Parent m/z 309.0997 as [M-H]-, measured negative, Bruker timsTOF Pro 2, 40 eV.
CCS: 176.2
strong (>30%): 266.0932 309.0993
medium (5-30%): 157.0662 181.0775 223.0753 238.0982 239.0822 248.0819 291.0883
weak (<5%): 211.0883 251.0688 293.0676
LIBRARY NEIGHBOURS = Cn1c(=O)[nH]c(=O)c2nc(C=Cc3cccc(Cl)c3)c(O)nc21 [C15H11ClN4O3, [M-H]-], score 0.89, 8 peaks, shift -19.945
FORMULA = C16H14N4O3
RDBE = 12
SMILES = Cc1ccccc1C=Cc1nc2c(=O)[nH]c(=O)n(C)c2nc1O
